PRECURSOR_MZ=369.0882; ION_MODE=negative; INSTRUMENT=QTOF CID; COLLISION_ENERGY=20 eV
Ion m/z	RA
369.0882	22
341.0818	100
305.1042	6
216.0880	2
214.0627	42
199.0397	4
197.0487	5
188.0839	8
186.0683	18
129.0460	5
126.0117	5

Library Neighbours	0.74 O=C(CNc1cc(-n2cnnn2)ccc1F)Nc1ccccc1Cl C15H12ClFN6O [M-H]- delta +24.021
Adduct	[M-H]-
Neutral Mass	370.0945
Formula	C17H15ClN6O2
Smiles	CN(CC(=O)Nc1ccccc1Cl)C(=O)c1cccc(-n2cnnn2)c1
